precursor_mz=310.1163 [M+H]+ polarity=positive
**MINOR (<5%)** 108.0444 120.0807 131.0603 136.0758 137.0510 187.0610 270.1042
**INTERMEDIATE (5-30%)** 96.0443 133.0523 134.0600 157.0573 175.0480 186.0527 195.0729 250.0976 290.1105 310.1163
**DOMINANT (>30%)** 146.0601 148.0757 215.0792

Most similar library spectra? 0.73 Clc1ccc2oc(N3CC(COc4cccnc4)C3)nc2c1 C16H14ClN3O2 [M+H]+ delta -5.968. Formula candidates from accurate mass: C15H14F3N3O (+0.4 ppm), C12H21ClFN3OS (+4.0 ppm), C11H21FN3O2PS (+4.6 ppm); 20 CHNOPSFCl formulas within 5 ppm. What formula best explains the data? C15H14F3N3O. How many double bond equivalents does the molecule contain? 9. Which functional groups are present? pyridine, trifluoromethyl. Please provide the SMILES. FC(F)(F)c1cccnc1N1CC(COc2cccnc2)C1. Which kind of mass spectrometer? Orbitrap ID-X. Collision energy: NCE 30%.
